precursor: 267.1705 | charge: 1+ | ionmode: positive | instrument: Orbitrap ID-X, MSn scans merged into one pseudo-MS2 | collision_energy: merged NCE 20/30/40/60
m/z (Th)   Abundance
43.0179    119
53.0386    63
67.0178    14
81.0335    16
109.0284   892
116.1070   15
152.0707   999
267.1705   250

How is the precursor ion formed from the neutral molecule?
[M+H]+
Possible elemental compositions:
C14H22N2O3 (+0.7 ppm), C12H24F2N2S (+1.5 ppm), C11H23FN2O4 (-3.6 ppm); 6 CHNOPSFCl formulas within 5 ppm
Composition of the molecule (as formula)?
C14H22N2O3
What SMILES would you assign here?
Cc1occc1C(=O)NCCN1CCOC(C)(C)C1
